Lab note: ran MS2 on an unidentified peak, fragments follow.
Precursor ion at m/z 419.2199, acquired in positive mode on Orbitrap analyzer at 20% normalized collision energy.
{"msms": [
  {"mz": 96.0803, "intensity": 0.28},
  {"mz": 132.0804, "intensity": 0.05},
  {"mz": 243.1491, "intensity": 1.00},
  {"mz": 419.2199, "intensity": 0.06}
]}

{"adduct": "[M+H]+", "formula": "C23H26N6O2", "groups": "amide, tertiary amine, benzene ring, piperidine, pyrazole, pyrimidine", "smiles": "C1CN(C(=O)CN2CCC(Oc3ncc(-c4cnn(C)c4)cn3)CC2)c2ccccc21"}
